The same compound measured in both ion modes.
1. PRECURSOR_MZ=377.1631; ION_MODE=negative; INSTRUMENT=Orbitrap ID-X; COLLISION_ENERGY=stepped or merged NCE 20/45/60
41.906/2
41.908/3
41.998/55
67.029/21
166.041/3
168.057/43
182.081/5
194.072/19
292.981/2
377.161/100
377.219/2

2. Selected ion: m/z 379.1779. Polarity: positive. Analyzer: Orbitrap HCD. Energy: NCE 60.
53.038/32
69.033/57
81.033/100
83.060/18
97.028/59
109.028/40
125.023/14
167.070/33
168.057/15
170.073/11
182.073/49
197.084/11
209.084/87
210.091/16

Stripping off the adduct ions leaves 378.1704 from 377.1631 as [M-H]-; 378.1706 from 379.1779 as [M+H]+.
Formula	C18H23FN4O4
Fragments	from the [M+H]+ precursor, 209.084 C9H10FN4O+; 182.073 C8H9FN3O+; 97.028 C5H5O2+; 81.033 C5H5O+; 69.033 C4H5O+
Smiles	C1CN(c2nc(C)c(F)c(=O)[nH]2)CCN1C(=O)c1ccc(COC(C)C)o1
